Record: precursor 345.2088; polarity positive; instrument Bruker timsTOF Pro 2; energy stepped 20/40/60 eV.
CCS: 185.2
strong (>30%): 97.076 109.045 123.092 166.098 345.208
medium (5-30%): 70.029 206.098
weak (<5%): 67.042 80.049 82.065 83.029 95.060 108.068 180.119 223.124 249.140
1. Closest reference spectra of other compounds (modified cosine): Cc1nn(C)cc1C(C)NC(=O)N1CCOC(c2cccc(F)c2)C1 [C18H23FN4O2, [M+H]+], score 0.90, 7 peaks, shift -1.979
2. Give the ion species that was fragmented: [M+H]+
3. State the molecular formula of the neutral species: C19H25FN4O
4. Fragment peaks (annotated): 249.140 C14H18FN2O+; 206.098 C12H13FNO+; 166.098 C8H12N3O+; 123.092 C7H11N2+; 109.045 C7H6F+; 97.076 C5H9N2+; 82.065 C5H8N+; 70.029 C3H4NO+
5. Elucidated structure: Cc1nn(C)cc1C(C)NC(=O)N(Cc1ccc(F)cc1)CC1CC1
6. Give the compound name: 1-(cyclopropylmethyl)-3-[1-(1,3-dimethyl-1H-pyrazol-4-yl)ethyl]-1-[(4-fluorophenyl)methyl]urea
